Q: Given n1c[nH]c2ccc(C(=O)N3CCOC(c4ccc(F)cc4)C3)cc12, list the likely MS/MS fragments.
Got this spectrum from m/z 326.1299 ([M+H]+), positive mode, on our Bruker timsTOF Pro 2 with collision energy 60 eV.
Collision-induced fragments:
118.053; 100 / 117.045; 90 / 145.042; 43 / 90.035; 18 / 174.067; 10 /
92.049; 7 / 147.056; 5 / 131.061; 4 / 132.068; 2 / 109.045; 2
Ion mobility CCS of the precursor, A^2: 182.4
